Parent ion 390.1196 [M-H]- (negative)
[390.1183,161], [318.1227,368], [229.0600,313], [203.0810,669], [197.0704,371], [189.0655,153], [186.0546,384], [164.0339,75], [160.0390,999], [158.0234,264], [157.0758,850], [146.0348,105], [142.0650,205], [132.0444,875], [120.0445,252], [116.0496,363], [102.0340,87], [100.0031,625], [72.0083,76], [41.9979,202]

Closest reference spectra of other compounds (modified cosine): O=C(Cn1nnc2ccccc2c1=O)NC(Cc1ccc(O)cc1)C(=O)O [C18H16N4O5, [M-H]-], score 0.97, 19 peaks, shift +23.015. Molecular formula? C20H17N5O4. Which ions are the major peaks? 157.0758 C10H9N2-, 116.0496 C8H6N-, 100.0031 C3H2NO3-. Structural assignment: c1cccc2c(CC(NC(=O)Cn3nnc4ccccc4c3=O)C(=O)O)c[nH]c12. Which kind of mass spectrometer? Orbitrap ID-X. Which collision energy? 20% (normalized).
